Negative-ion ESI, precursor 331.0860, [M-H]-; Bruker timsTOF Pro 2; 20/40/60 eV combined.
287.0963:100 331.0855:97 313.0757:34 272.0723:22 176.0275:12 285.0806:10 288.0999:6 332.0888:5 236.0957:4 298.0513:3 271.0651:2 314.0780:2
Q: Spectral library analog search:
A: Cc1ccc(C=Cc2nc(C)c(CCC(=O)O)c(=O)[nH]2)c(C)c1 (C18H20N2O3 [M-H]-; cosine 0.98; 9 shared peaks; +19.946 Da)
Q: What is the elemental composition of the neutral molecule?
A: C17H17ClN2O3
Q: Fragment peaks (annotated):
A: 313.0757 C17H14ClN2O2-, 287.0963 C16H16ClN2O-, 285.0806 C16H14ClN2O-, 272.0723 C15H13ClN2O-, 236.0957 C15H12N2O-
Q: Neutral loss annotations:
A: H2O (water) to 313.0757; CO2 (carbon dioxide) to 287.0963; CH2O2 (formic acid (or H2O + CO)) to 285.0806
Q: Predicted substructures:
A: carboxylic acid; benzene ring; pyrimidine; aryl chloride
Q: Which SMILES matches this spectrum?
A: Cc1cc(Cl)ccc1C=Cc1nc(C)c(CCC(=O)O)c(=O)[nH]1
